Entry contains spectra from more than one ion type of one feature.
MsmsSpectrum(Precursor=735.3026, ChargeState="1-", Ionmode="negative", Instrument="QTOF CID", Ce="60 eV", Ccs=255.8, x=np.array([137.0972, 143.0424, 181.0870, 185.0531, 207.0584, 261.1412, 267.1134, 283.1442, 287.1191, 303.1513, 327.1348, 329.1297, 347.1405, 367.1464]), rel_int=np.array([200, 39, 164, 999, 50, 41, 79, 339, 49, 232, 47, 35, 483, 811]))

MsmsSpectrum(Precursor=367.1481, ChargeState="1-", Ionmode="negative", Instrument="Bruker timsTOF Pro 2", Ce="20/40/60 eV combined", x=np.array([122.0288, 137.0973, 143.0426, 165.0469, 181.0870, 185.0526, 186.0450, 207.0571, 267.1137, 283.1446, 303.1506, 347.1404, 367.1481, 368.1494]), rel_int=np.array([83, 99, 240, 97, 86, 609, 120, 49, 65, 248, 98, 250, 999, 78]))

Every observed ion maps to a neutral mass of 368.1549 from 735.3026 as [2M-H]-; 368.1554 from 367.1481 as [M-H]-.
1. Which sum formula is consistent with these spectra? C18H22F2N2O4
2. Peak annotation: from the [2M-H]- precursor, 303.1513 C17H20FN2O2-; 267.1134 C16H15N2O2-; 185.0531 C8H7F2N2O-; 181.0870 C10H13O3-; 137.0972 C9H13O-
3. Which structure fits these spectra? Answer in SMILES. N(C(C)=O)c1cc(NC(=O)CC2(CC(=O)O)CCCCC2)c(F)cc1F
